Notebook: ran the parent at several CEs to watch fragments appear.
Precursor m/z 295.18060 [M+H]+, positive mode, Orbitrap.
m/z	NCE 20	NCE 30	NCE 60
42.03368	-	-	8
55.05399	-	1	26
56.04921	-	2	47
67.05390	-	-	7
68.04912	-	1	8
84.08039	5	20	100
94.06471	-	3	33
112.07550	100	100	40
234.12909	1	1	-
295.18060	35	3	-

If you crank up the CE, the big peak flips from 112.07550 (C6H10NO+) to 84.08039 (C5H10N+).
- Identify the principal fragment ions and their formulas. 112.07550 C6H10NO+; 94.06471 C6H8N+; 84.08039 C5H10N+; 56.04921 C3H6N+; 55.05399 C4H7+
- Give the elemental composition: C19H22N2O
- Structure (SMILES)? O=C(Nc1ccccc1Cc1ccccc1)C1CCNCC1
